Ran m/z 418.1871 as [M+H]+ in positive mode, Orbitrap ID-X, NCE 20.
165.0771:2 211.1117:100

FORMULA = C23H23N5O3
FRAGMENTS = 211.1117 C15H15O+
GROUPS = methoxy; urea; benzene ring; furan
SMILES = COc1ccc(C(NC(=O)NCc2nc(-c3ccco3)n[nH]2)c2ccc(C)cc2)cc1
